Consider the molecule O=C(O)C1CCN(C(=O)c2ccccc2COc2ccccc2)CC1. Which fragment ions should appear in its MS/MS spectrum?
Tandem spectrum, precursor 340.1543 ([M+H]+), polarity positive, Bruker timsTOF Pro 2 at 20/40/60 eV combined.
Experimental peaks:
91.0548 (37) / 119.0496 (39) / 130.0868 (4) / 134.0605 (3) / 146.0603 (25) / 155.0860 (3) / 165.0701 (6) / 183.0805 (3) / 193.0652 (3) / 211.0757 (32) / 246.1130 (100) / 340.1549 (10).
Collision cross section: 182.3
